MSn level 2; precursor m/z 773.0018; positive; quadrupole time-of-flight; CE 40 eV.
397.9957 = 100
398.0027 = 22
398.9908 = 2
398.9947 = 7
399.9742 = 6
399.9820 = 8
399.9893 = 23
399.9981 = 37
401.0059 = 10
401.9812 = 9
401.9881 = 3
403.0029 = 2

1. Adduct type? [2M+Na]+
2. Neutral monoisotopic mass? 375.0074
3. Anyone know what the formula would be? C13H14Cl2F3NO2S
